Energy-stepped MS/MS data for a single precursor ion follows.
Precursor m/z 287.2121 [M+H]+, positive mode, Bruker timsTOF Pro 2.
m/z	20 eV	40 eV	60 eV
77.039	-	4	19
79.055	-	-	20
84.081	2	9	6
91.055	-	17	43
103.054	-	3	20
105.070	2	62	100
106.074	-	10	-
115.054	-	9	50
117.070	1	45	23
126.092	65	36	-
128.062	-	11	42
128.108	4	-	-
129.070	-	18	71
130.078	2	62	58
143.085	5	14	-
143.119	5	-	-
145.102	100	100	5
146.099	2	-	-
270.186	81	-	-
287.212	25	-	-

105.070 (C8H9+) becomes the base peak at high energy, while 145.102 (C11H13+) holds that role at low energy.
- Annotate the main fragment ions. 270.186 C18H24NO+, 145.102 C11H13+, 143.085 C11H11+, 130.078 C10H10+, 129.070 C10H9+, 128.062 C10H8+, 126.092 C7H12NO+, 117.070 C9H9+
- Molecular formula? C18H26N2O
- What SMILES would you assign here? Cc1ccccc1C1CC(NC2CCC(=O)NC2(C)C)C1
